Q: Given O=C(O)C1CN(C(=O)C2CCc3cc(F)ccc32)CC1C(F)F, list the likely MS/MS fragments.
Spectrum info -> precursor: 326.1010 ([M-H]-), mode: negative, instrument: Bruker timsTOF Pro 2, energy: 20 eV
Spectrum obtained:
mass	107.0369	144.0464	160.0570	164.0526	190.0673	242.0986	262.1051	282.1111	286.0882	306.0942	326.1008
int	4	5	88	50	6	16	90	7	13	12	100
label	C6H5NO-	C6H7FNO2-	C10H7FN-	C6H8F2NO2-	C11H9FNO-	C15H13FNO-	C15H14F2NO-	C15H15F3NO-	C16H13FNO3-	C16H14F2NO3-	C16H15F3NO3-
CCS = 175.6
